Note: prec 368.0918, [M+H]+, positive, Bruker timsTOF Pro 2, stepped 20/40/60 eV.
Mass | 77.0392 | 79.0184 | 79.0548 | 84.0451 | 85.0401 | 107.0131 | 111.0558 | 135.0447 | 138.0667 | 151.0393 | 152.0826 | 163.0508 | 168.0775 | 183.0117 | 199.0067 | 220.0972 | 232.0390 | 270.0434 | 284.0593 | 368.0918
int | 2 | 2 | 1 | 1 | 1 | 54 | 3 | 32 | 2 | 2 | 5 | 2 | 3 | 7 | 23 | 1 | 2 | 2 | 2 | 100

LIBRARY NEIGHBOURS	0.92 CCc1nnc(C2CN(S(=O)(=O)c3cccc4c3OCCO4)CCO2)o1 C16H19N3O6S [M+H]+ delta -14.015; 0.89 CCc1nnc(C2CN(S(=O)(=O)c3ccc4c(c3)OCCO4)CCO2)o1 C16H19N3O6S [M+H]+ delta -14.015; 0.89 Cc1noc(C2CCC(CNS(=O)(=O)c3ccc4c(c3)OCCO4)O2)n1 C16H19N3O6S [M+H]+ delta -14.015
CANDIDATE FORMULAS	C15H17N3O6S (+2.0 ppm), C24H9N5 (-3.5 ppm), C13H15Cl2N9 (+4.8 ppm); 131 CHNOPSFCl formulas within 10 ppm
FORMULA	C15H17N3O6S
PRECURSOR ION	C15H18N3O6S+
FRAGMENTS	199.0067 C8H7O4S+; 183.0117 C8H7O3S+; 152.0826 C7H10N3O+; 135.0447 C8H7O2+; 107.0131 C6H3O2+
NAME	4-(2,3-dihydro-1,4-benzodioxine-5-sulfonyl)-2-(5-methyl-1,3,4-oxadiazol-2-yl)morpholine
SMILES	Cc1nnc(C2CN(S(=O)(=O)c3cccc4c3OCCO4)CCO2)o1
